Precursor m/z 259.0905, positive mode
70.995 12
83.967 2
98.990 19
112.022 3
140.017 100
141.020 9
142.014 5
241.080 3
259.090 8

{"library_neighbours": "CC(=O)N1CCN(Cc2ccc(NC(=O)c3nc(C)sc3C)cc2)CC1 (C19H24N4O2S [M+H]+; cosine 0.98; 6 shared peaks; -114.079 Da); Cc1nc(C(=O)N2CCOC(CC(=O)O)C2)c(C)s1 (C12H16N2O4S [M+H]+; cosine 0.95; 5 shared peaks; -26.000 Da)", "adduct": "[M+H-H2O]+", "candidate_formulas": "C14H16N2O2S (+2.0 ppm), C9H11F3N6O (-3.1 ppm), C13H21ClO2S (-4.7 ppm), C16H17ClO2 (+7.5 ppm); 35 CHNOPSFCl formulas within 10 ppm", "formula": "C14H16N2O2S", "fragments": "140.017 C6H6NOS+, 98.990 C4H3OS+, 70.995 C3H3S+", "smiles": "CC(Oc1cccc(C#N)c1)C(=O)N1CCSCC1", "instrument": "Bruker timsTOF Pro 2", "collision_energy": "stepped 20/40/60 eV", "ccs": "153.0"}
